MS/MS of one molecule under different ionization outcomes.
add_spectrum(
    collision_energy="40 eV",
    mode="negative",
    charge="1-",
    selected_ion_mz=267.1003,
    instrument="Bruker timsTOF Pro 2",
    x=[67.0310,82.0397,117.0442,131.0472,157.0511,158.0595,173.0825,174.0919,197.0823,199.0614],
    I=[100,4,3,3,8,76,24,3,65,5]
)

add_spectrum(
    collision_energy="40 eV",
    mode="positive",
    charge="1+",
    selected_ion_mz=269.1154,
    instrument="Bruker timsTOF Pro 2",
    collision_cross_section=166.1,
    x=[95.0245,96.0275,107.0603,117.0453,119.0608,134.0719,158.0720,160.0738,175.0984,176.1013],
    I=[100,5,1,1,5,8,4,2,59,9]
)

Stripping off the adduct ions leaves 268.1076 from 267.1003 as [M-H]-; 268.1081 from 269.1154 as [M+H]+.
Formula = C13H12N6O
Fragments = from the [M+H]+ precursor, 175.0984 C9H11N4+; 158.0720 C9H8N3+; 95.0245 C4H3N2O+
Smiles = Cn1cnc(-c2cccc(NC(=O)c3cc[nH]n3)c2)n1
